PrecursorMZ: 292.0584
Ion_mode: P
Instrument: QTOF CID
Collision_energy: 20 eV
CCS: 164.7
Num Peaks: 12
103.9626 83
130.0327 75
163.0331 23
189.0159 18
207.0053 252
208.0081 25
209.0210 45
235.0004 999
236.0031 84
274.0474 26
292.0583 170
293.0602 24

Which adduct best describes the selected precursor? [M+H]+
Calculate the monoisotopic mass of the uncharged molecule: 291.0500
Formula: C13H13N3OS2
Which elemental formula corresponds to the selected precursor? C13H14N3OS2+
Assign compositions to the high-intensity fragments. 235.0004 C10H7N2OS2+, 207.0053 C9H7N2S2+, 130.0327 C5H8NOS+
Q: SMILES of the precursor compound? C=CCNC(=O)CSc1nc(-c2ccccc2)ns1
